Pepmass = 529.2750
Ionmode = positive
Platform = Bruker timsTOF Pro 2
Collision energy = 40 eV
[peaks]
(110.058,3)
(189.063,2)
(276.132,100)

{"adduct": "[2M+Na]+", "formula": "C12H19N3O3", "fragments": "276.132 C12H19N3NaO3+, 110.058 C4H9NNaO+", "smiles": "CC(C)(C)c1cc(NC(=O)N2CCC(O)C2)no1"}
